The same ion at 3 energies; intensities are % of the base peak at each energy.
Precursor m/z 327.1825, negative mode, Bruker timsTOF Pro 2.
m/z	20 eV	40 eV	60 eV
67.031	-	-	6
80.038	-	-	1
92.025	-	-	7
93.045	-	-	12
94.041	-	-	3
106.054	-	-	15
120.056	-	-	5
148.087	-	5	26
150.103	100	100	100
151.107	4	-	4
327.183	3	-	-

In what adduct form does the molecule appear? [M-H]-. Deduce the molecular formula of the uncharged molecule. C18H24N4O2. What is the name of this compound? 2-(1H-imidazol-2-yl)-N-(2-methoxy-1-phenylethyl)piperidine-1-carboxamide. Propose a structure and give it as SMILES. c1cccc(C(COC)NC(=O)N2CCCCC2c2ncc[nH]2)c1.
